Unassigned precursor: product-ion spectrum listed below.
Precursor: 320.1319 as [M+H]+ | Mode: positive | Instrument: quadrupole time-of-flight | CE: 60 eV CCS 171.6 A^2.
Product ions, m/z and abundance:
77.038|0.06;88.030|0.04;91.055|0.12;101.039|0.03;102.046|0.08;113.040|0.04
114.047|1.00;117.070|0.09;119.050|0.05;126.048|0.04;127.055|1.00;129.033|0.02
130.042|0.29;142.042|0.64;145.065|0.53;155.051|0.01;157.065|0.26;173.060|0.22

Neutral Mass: 319.1242
Diagnostic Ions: 77.038 = phenyl
Formula: C17H21NO3S
Smiles: COc1ccc(S(=O)(=O)NC2CCCCC2)c2ccccc12
Name: N-cyclohexyl-4-methoxynaphthalene-1-sulfonamide
